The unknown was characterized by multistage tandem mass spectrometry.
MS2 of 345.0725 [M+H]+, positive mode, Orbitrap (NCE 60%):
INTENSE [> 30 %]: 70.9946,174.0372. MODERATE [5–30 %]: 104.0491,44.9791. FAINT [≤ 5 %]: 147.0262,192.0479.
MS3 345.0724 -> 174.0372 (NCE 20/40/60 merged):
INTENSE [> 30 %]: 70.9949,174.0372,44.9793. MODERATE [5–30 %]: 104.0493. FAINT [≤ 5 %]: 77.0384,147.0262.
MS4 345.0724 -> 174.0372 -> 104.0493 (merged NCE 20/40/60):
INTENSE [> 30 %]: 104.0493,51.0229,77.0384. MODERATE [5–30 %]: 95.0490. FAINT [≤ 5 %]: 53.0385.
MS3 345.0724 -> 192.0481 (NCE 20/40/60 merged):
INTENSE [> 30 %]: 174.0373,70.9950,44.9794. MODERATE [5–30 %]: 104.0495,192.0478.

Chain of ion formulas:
C17H17N2O2S2+ -(C7H9NO2S)-> C10H8NS+
Formula	C17H16N2O2S2
Smiles	Cc1ccc(S(=O)(=O)NCc2csc(-c3ccccc3)n2)cc1
